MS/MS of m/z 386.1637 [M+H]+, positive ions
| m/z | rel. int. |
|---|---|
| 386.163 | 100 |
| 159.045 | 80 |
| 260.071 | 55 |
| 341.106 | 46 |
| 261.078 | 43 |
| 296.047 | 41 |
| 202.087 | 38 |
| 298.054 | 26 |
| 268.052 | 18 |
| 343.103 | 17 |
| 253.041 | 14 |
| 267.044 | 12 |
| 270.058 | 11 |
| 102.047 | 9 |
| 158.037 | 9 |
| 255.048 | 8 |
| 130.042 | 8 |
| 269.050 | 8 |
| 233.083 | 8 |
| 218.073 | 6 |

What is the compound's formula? C21H24ClN3O2. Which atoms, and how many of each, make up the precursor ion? C21H25ClN3O2+. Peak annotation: 341.106 C19H18ClN2O2+; 296.047 C17H11ClNO2+; 260.071 C17H10NO2+; 202.087 C12H12NO2+; 159.045 C10H7O2+. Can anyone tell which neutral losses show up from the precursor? C2H7N (dimethylamine or ethylamine) to 341.106. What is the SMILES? CN(C)Cc1ccc(NC(=O)c2oc3ccccc3c2CN(C)C)cc1Cl. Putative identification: N-{3-chloro-4-[(dimethylamino)methyl]phenyl}-3-[(dimethylamino)methyl]-1-benzofuran-2-carboxamide. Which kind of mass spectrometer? Bruker timsTOF Pro 2. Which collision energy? stepped 20/40/60 eV. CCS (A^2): 204.0.
